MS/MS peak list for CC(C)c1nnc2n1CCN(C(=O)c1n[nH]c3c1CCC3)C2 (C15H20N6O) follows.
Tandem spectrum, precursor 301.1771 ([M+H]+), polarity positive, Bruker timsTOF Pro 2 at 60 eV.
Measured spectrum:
#m/z	Height	Ion
67.042	3	C4H5N+
70.065	3
77.039	26
80.050	6
112.087	3	C5H10N3+
124.087	8	C6H10N3+
135.056	100	C7H7N2O+
167.130	4	C8H15N4+
Collision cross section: 175.8
